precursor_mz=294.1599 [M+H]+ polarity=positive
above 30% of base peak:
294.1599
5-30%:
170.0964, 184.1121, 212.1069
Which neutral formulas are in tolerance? C10H20F5N3O (-0.1 ppm), C18H19N3O (-0.6 ppm), C8H17F2N9O (+0.7 ppm), C10H23N5O3S (+1.6 ppm), C10H21ClFN7 (-1.6 ppm); 8 CHNOPSFCl formulas within 5 ppm. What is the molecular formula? C18H19N3O. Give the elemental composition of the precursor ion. C18H20N3O+. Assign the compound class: Indoles and derivatives / Carbazoles. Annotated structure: Cc1nccn1CC1CCc2c(c3ccccc3n2C)C1=O. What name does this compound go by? ondansetron. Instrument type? Orbitrap ID-X. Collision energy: 20% (normalized).
